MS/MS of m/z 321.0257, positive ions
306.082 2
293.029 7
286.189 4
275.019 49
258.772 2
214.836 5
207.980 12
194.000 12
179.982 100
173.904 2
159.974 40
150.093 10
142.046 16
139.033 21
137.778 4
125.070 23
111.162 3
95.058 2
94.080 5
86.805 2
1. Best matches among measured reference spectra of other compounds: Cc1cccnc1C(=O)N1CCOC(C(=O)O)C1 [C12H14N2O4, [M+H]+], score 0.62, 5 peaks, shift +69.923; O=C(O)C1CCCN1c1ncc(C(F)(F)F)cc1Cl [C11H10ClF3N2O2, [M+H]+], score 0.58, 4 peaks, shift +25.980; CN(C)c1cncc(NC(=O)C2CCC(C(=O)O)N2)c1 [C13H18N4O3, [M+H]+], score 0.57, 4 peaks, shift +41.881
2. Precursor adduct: [M+H-NH3]+
3. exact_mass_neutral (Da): 337.0441
4. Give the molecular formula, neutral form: C12H11ClF3N3O3
5. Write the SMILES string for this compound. NC(=O)C1(NC(=O)c2ncc(C(F)(F)F)cc2Cl)CCOC1
6. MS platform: Bruker timsTOF Pro 2
7. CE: 40 eV
8. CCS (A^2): 168.0
